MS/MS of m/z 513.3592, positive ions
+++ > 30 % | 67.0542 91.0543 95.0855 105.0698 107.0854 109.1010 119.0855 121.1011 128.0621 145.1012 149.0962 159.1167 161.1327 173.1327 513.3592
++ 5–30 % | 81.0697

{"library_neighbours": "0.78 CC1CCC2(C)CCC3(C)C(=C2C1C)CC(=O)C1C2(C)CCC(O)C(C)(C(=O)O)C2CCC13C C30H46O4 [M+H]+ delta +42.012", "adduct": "[M+H]+", "formula": "C32H48O5", "name": "AKBA", "smiles": "CC(=O)OC1CCC2(C)C(CCC3(C)C2C(=O)C=C2C4C(C)C(C)CCC4(C)CCC23C)C1(C)C(=O)O", "reported_from": "Boswellia sacra, Boswellia serrata, Boswellia papyrifera", "instrument": "Orbitrap ID-X, MSn scans merged into one pseudo-MS2", "collision_energy": "NCE 20/40/45/60 merged"}
